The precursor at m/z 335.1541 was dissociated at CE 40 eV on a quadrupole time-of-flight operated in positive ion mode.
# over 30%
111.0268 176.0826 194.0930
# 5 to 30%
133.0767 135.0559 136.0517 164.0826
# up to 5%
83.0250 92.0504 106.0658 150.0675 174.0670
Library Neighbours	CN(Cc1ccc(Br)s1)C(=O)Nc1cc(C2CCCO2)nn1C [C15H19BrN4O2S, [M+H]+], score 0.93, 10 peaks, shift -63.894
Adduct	[M+H]+
Formula	C16H22N4O2S
Fragments	194.0930 C9H12N3O2+; 176.0826 C9H10N3O+; 111.0268 C6H7S+
Groups	urea; thiophene; pyrazole
Smiles	Cc1ccc(CN(C)C(=O)Nc2cc(C3CCCO3)nn2C)s1
Name	3-methyl-1-[1-methyl-3-(oxolan-2-yl)-1H-pyrazol-5-yl]-3-[(5-methylthiophen-2-yl)methyl]urea
